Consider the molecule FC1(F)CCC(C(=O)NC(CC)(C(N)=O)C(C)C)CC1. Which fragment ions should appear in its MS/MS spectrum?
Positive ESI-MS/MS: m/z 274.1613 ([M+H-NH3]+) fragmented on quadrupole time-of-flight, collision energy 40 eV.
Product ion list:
(77.039 | 0.044)
(79.054 | 0.128)
(83.085 | 0.098)
(99.061 | 0.724)
(100.112 | 1.000)
(119.067 | 0.158)
